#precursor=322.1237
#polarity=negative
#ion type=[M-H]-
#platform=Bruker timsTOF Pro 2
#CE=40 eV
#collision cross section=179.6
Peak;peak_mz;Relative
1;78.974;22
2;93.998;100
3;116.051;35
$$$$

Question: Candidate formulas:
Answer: C15H21N3O3S (+1.9 ppm), C14H23ClFNO4 (+3.1 ppm), C13H26NO4PS (-3.2 ppm), C10H21F4N3O2S (+5.9 ppm), C11H23ClN5O2P (+9.9 ppm); 42 CHNOPSFCl formulas within 10 ppm
Question: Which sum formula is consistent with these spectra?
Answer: C15H21N3O3S
Question: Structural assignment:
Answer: CCCn1c(C(=O)NCCNS(C)(=O)=O)cc2ccccc21
Question: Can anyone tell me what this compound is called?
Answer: N-(2-methanesulfonamidoethyl)-1-propyl-1H-indole-2-carboxamide
